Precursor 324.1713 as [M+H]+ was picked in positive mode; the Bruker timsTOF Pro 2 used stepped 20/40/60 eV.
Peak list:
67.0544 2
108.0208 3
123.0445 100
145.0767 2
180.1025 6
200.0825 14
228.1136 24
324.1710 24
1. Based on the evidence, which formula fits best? C19H21N3O2
2. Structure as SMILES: CCc1ccc(C(=O)N2CCCN(c3ccccc3C#N)CC2)o1
